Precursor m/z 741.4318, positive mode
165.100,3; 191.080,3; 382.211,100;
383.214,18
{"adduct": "[2M+Na]+", "formula": "C20H29N3O3", "smiles": "CNC(=O)C1CCCC1NC(=O)NCC1CCCc2cc(OC)ccc21", "instrument": "Bruker timsTOF Pro 2", "collision_energy": "60 eV", "ccs": "272.2"}
